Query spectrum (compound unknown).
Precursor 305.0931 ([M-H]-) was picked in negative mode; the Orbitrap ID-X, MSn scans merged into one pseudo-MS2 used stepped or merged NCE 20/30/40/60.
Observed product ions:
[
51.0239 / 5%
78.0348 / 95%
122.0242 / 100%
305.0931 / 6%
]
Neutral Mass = 306.1004
Formula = C18H14N2O3
Smiles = O=C(COC(=O)c1cccnc1)Nc1ccc2ccccc2c1
